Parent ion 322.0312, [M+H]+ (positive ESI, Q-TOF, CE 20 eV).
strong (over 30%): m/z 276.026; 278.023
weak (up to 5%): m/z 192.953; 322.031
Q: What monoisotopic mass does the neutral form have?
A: 321.0238
Q: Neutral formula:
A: C12H13ClFNO4S
Q: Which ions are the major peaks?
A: 276.026 C11H12ClFNO2S+
Q: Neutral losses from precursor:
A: CH2O2 (formic acid (or H2O + CO)) to 276.026
Q: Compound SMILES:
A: CC1CCC(C(=O)O)N1S(=O)(=O)c1cc(F)ccc1Cl
